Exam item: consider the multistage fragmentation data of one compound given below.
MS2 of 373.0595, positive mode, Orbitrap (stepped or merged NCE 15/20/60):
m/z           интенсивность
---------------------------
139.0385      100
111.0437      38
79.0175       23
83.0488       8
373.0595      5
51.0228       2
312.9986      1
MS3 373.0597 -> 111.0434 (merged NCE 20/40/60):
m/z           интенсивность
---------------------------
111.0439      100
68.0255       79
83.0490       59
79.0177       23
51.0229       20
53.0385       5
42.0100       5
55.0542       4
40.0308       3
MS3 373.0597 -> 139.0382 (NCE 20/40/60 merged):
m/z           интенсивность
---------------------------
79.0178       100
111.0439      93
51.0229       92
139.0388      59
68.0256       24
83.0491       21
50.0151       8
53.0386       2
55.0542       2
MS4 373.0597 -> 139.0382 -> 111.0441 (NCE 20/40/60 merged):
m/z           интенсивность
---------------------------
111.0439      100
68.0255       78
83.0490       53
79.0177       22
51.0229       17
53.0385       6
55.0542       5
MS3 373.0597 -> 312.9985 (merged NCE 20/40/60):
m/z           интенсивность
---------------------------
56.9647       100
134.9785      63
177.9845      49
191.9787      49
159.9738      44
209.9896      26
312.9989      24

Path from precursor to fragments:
C16H13N4O5S+ -(C10H6N4O3S)-> C6H7O2+
C16H13N4O5S+ -(C9H6N4O2S)-> C7H7O3+ -(CO)-> C6H7O2+
ADDUCT: [M+H]+
FORMULA: C16H12N4O5S
NAME: METHYL 5-({[2-(FURAN-2-YL)-4-OXO-4H,5H-PYRAZOLO[1,5-D][1,2,4]TRIAZIN-7-YL]SULFANYL}METHYL)FURAN-2-CARBOXYLATE
SMILES: O(C)C(=O)c1ccc(CSc2n[nH]c(=O)c3cc(-c4ccco4)nn23)o1
